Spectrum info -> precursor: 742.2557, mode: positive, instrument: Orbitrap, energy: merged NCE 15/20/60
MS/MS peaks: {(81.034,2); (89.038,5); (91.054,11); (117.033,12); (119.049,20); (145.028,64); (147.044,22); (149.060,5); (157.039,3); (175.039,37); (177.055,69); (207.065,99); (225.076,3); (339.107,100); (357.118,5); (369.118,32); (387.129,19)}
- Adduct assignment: [M+NH4]+
- Give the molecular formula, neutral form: C33H40O18
- SMILES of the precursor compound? Oc1ccc(C=CC(=O)OC2C(OC(=O)C=Cc3cc(OC)c(O)c(OC)c3)OC(COC3OC(CO)C(O)C(O)C3O)C(O)C2O)cc1OC
- Name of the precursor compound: 1-Sinapoyl-2-feruloylgentiobiose
